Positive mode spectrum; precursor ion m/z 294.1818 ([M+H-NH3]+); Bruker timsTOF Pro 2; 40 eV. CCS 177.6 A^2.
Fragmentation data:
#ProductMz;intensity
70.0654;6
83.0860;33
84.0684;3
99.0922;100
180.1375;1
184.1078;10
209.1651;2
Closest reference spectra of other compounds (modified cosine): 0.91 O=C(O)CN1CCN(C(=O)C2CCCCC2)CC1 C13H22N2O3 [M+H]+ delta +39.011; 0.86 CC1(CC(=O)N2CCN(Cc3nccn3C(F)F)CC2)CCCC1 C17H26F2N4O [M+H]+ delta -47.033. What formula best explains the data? C15H26N4O3. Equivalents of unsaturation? 5. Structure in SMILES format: NC(=O)NC(=O)CCN1CCN(C(=O)CC2CCCC2)CC1.
